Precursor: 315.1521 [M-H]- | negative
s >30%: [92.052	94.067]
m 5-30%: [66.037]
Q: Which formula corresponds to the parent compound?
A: C18H21FN2O2
Q: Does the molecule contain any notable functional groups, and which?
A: amide, nitrile, benzene ring, aryl fluoride
Q: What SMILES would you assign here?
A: N#CC1(C(=O)NCC2CCOC2c2ccc(F)cc2)CCCC1
Q: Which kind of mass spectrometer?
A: Bruker timsTOF Pro 2
Q: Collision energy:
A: 40 eV
Q: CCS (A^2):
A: 177.1
